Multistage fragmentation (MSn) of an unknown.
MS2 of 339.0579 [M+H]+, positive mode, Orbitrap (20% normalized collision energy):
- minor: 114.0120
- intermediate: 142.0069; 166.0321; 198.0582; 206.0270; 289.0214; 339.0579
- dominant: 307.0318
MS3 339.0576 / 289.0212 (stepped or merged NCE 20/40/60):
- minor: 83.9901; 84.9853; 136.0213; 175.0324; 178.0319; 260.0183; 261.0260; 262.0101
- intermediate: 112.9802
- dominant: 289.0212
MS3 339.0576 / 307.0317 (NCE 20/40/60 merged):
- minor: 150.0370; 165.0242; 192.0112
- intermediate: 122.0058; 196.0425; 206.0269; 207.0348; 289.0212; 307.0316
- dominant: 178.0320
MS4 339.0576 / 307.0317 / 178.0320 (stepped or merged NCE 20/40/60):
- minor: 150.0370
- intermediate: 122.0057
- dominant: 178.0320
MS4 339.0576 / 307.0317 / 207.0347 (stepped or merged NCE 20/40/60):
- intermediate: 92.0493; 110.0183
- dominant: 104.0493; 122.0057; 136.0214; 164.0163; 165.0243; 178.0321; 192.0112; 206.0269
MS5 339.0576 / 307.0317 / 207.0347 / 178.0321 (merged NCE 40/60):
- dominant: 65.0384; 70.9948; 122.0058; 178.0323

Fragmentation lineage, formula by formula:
C13H15N4O3S2+, minus CH6O2 gives C12H9N4OS2+
C13H15N4O3S2+, minus CH4O gives C12H11N4O2S2+, minus C3H3N3OS gives C9H8NOS+
C13H15N4O3S2+, minus CH4O gives C12H11N4O2S2+, minus C2H2N3S gives C10H9NO2S+, minus CHO gives C9H8NOS+
MolecularFormula: C13H14N4O3S2
Can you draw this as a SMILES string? COC(=O)c1c(NC(=O)CSc2ncn[nH]2)sc2c1CCC2
